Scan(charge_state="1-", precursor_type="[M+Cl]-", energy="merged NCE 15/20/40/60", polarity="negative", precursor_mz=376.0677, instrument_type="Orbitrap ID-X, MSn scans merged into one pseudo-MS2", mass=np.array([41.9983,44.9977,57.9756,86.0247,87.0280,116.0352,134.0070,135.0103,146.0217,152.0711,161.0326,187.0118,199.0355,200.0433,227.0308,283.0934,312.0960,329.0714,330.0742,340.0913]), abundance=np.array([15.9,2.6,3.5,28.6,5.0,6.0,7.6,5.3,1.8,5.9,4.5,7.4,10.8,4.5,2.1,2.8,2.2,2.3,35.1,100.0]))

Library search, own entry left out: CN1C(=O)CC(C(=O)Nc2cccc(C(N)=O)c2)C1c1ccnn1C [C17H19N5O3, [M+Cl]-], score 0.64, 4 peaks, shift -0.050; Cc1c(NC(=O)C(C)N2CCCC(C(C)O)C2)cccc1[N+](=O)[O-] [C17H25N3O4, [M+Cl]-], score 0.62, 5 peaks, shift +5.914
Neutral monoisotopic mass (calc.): 341.0987
Formula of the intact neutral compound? C15H14F3N3O3
Candidate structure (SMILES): O=C(Nc1ccc(C(F)(F)F)nc1)c1coc(C2CCOCC2)n1
